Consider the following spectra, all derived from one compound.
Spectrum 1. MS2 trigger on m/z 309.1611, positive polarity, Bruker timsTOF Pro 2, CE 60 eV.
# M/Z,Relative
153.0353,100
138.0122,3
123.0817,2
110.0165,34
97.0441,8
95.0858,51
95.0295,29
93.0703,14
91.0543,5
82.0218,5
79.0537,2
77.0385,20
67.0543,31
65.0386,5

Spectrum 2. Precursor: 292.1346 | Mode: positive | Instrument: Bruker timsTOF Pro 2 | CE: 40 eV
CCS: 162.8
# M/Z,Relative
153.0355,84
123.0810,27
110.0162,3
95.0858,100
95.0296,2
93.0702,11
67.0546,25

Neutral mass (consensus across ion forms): 308.1538 from 309.1611 as [M+H]+; 308.1539 from 292.1346 as [M+H-NH3]+
1. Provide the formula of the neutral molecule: C16H21FN2O3
2. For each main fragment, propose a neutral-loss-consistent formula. from the [M+H-NH3]+ precursor, 153.0355 C8H6FO2+, 123.0810 C8H11O+, 95.0858 C7H11+, 93.0702 C7H9+, 67.0546 C5H7+
3. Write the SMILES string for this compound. COc1ccc(C(=O)NC2CCCCCC2C(N)=O)c(F)c1
